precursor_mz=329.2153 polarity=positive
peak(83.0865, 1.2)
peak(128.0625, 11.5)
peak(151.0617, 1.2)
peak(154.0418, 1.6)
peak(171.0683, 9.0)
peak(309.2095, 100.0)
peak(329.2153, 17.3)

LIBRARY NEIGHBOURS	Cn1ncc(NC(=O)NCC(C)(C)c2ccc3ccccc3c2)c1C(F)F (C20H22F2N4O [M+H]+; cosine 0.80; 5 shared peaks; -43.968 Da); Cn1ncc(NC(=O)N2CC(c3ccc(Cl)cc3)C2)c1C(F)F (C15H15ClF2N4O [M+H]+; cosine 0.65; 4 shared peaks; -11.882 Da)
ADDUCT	[M+H]+
CANDIDATE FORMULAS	C18H30ClFN2 (-0.4 ppm), C16H26F2N4O (+1.7 ppm), C18H32O3S (+2.5 ppm); 19 CHNOPSFCl formulas within 10 ppm
FORMULA	C16H26F2N4O
FRAGMENTS	309.2095 C16H26FN4O+, 171.0683 C6H8FN4O+
NEUTRAL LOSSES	FH (hydrogen fluoride) to 309.2095
SMILES	CC1CCC(C)(CNC(=O)Nc2cnn(C)c2C(F)F)C1(C)C
NAME	1-[5-(difluoromethyl)-1-methyl-1H-pyrazol-4-yl]-3-{[(1R,3S)-1,2,2,3-tetramethylcyclopentyl]methyl}urea
INSTRUMENT	Bruker timsTOF Pro 2
COLLISION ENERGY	20 eV
CCS	179.6
